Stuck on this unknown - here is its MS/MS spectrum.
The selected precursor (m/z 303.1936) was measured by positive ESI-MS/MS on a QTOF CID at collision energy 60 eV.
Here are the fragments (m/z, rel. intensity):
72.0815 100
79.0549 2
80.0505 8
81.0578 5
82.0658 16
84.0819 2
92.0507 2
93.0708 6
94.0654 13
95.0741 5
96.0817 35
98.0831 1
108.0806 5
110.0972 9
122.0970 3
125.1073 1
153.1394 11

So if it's [M+H]+, the molecule itself is 303.1936 - 1.0073 = 302.1863 Da.
17 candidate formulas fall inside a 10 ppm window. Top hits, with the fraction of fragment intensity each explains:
C12H23FN6O2 -1.1 ppm, 100%
C15H22N6O +2.7 ppm, 100%
C13H27N4O2P -2.8 ppm, 100%
C12H26N6OS -8.5 ppm, 100%
Tie-break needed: C15H22N6O = C12H23FN6O2 on fragment coverage. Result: C15H22N6O (+2.7 ppm, RDBE 8).
Main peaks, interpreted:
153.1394 C9H17N2+, loss of C6H6N4O
110.0972 C7H12N+, loss of C8H11N5O
96.0817 C6H10N+, loss of C9H13N5O
94.0654 C6H8N+, loss of C9H15N5O
82.0658 C5H8N+, loss of C10H15N5O
80.0505 C5H6N+, loss of C10H17N5O
72.0815 C4H10N+, loss of C11H13N5O
Parts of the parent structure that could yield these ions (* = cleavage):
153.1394 *CN1C2CCC1CN(C)CC2
72.0815 *CCN(C)C*
It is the C15H22N6O compound drawn as CN1CCC2CCC(C1)N2Cc1nnc2c(=O)n(C)ccn12.
